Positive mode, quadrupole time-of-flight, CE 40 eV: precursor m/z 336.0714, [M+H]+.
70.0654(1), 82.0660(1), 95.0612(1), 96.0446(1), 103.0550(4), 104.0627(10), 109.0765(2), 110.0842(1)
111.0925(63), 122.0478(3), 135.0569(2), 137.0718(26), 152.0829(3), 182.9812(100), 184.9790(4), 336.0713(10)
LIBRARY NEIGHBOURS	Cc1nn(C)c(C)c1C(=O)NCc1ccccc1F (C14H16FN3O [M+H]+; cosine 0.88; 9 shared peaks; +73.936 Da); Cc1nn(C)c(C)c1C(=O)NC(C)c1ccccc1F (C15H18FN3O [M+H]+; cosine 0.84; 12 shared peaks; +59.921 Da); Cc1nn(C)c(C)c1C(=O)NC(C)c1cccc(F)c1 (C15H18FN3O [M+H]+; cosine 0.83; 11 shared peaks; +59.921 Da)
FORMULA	C15H18BrN3O
FRAGMENTS	182.9812 C8H8Br+; 152.0829 C7H10N3O+; 137.0718 C7H9N2O+; 111.0925 C6H11N2+; 104.0627 C8H8+; 103.0550 C8H7+
RDBE	8
GROUPS	amide; benzene ring; pyrazole; aryl bromide
NAME	N-[(2-bromo-3-methylphenyl)methyl]-1,3,5-trimethyl-1H-pyrazole-4-carboxamide
SMILES	Cc1cccc(CNC(=O)c2c(C)nn(C)c2C)c1Br
